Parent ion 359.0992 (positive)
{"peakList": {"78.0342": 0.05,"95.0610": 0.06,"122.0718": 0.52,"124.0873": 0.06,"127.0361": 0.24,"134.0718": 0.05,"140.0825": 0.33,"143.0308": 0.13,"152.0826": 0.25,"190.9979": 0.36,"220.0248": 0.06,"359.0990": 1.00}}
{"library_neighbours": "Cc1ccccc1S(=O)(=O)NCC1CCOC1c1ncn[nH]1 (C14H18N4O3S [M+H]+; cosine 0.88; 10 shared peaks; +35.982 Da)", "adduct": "[M+H]+", "formula": "C14H16F2N4O3S", "fragments": "220.0248 C8H8F2NO2S+; 190.9979 C7H5F2O2S+; 127.0361 C7H5F2+; 124.0873 C6H10N3+; 122.0718 C6H8N3+", "groups": "sulfonamide, benzene ring, aryl fluoride", "smiles": "Cc1cc(S(=O)(=O)NCC2CCOC2c2ncn[nH]2)c(F)cc1F", "instrument": "Bruker timsTOF Pro 2", "collision_energy": "stepped 20/40/60 eV", "ccs": "176.9"}
